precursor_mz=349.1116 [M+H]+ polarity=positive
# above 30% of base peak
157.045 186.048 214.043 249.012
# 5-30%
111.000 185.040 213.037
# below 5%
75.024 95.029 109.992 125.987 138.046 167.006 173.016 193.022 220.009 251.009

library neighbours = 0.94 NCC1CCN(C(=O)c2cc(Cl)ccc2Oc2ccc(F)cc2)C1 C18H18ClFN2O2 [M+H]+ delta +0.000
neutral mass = 348.1041
formula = C18H18ClFN2O2
precursor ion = C18H19ClFN2O2+
fragments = 249.012 C13H7ClFO2+, 213.037 C13H6FO2+, 157.045 C11H6F+
smiles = N1(C(=O)c2cc(Cl)ccc2Oc2ccc(F)cc2)CCC(N)CC1
instrument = Bruker timsTOF Pro 2
collision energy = 60 eV
ccs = 182.3
